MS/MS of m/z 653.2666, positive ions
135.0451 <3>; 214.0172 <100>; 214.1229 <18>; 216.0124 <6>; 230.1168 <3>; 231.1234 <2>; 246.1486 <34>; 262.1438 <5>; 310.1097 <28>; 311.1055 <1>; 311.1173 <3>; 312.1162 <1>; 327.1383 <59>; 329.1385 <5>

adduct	[2M+H]+
neutral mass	326.1300
formula	C15H22N2O4S
diagnostic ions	135.0451 = methylenedioxybenzyl or methoxybenzoyl
rdbe	6
smiles	S(N)(=O)(=O)c1ccc(OC)c(C(=O)N2CC(C)CC(C)C2)c1
instrument	Bruker timsTOF Pro 2
collision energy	60 eV
ccs	236.7
